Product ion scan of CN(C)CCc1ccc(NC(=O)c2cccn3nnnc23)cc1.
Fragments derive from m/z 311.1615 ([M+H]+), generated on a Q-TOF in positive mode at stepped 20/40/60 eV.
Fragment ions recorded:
MZ Height Annotation
91.0548 0.39 C7H7+
118.0656 0.15 C8H8N+
119.0686 0.20
120.0812 0.26 C8H10N+
128.0502 0.22 C9H6N+
146.0608 0.16 C9H8NO+
164.1315 0.85 C10H16N2+
238.0985 1.00
